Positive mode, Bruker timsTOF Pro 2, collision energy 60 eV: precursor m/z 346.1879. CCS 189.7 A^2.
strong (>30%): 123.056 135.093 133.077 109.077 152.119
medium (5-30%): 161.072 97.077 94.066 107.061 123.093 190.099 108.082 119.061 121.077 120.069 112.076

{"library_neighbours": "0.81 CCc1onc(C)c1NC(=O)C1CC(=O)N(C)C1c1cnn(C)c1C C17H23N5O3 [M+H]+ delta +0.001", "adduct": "[M+H]+", "candidate_formulas": "C17H23N5O3 (+1.5 ppm), C12H24ClN9O (+4.0 ppm), C17H23F4N3 (-6.3 ppm), C10H28FN7OS2 (+7.4 ppm), C12H29F2N5S2 (-7.6 ppm); 37 CHNOPSFCl formulas within 10 ppm", "formula": "C17H23N5O3", "groups": "amide; lactam; pyrazole", "smiles": "n1cc(C2C(C(=O)Nc3c(C)noc3C)CC(=O)N2CC)c(C)n1C"}
